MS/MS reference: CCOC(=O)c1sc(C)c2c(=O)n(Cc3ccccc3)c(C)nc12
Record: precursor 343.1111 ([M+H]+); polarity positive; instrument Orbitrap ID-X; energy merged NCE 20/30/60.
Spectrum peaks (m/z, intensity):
- 5-30%: 297.0693 [C16H13N2O2S+]	343.1103 [C18H19N2O3S+]
- >30%: 91.0537 [C7H7+]	315.0795 [C16H15N2O3S+]
